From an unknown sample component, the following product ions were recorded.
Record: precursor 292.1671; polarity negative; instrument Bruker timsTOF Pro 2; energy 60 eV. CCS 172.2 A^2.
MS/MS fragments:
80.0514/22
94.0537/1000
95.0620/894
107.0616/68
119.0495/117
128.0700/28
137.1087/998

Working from [M-H]-: M = 292.1671 + 1.0073 = 293.1744 Da.
Neutral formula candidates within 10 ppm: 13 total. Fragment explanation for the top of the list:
C15H23N3O3 +1.5 ppm, 100%
C9H24N7O2P +5.0 ppm, 100%
C13H20FN7 -7.0 ppm, 100%
C15H23N3O3 and C13H20FN7 explain the fragments about equally well. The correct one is C15H23N3O3 (+1.5 ppm, RDBE 6).
Breaking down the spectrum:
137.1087 C8H13N2-, loss of C7H9NO3
107.0616 C6H7N2-, loss of C9H15NO3
95.0620 C5H7N2-, loss of C10H15NO3
94.0537 C5H6N2-, loss of C10H16NO3
Structural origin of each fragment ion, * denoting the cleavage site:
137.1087 *c1c(C)nn(CCC)c1C
107.0616 *Cn1nc(C)c(*)c1C
95.0620 *c1c(C)nn(*)c1C
94.0537 *c1c(C)nn(*)c1C
Our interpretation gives 1-(3,5-dimethyl-1-propyl-1H-pyrazole-4-carbonyl)piperidine-3-carboxylic acid (C15H23N3O3): CCCn1nc(C)c(C(=O)N2CCCC(C(=O)O)C2)c1C
